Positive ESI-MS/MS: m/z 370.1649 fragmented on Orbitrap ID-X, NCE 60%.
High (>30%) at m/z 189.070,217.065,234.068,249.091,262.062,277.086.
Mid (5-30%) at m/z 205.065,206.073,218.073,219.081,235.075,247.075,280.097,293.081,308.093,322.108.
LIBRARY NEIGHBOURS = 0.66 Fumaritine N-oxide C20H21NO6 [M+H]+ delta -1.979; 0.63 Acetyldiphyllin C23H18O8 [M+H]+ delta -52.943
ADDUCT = [M+H]+
NEUTRAL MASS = 369.1576
FORMULA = C21H23NO5
FRAGMENTS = 293.081 C18H13O4+; 277.086 C18H13O3+; 262.062 C17H10O3+; 249.091 C17H13O2+; 235.075 C16H11O2+; 234.068 C16H10O2+; 219.081 C16H11O+; 217.065 C16H9O+
CLASS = Organoheterocyclic compounds > Benzazepines
NP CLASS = Alkaloids / Tyrosine alkaloids
SMILES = C1Cc2cc(OC)c(O)cc2C2(OC)Cc3ccc4c(c3C2N1C)OCO4
NAME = Fumaritridine
REPORTED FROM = Fumaria rostellata
